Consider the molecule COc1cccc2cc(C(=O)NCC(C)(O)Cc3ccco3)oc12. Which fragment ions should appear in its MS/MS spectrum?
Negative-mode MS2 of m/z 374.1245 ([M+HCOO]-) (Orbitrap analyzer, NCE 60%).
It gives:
41.9980 131 CNO-
44.9976 999
70.0292 349 C3H4NO-
98.0240 503
132.0209 349
147.0442 551
